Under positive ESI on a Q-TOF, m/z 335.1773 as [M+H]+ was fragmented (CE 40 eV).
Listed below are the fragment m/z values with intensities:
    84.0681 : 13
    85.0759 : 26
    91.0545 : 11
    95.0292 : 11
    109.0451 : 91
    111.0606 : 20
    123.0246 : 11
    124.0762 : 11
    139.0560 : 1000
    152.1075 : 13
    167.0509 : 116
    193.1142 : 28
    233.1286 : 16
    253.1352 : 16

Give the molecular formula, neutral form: C18H23FN2O3. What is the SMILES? O(C)C(=O)C(c1ccc(F)cc1)N1CCN(C(=O)C2CCC2)CC1.
